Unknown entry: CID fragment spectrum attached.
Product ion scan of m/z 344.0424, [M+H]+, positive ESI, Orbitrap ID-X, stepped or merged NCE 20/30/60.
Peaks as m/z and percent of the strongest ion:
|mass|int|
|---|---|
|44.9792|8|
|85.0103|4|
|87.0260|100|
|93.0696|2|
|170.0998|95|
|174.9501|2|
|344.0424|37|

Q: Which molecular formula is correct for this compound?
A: C13H18BrN3OS
Q: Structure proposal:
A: n1cc(Br)cnc1OC1CCN(C2CCSC2)CC1
